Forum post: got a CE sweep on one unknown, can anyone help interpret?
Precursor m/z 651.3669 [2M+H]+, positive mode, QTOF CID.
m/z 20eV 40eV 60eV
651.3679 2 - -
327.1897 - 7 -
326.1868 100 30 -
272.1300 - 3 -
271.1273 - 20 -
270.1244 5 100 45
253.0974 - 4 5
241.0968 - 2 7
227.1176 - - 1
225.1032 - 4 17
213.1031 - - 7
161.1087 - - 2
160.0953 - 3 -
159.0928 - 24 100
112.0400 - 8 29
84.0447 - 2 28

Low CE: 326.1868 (C19H24N3O2+) most intense. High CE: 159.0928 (C10H11N2+) most intense.
Major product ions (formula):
326.1868 C19H24N3O2+; 270.1244 C15H16N3O2+; 225.1032 C14H13N2O+; 159.0928 C10H11N2+; 84.0447 C4H6NO+
Assigned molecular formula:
C19H23N3O2
SMILES:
CC(C)(C)N1CC(c2nc(-c3ccc4c(c3)CCC4)no2)CC1=O
Molecule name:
1-tert-butyl-4-[3-(2,3-dihydro-1H-inden-5-yl)-1,2,4-oxadiazol-5-yl]pyrrolidin-2-one
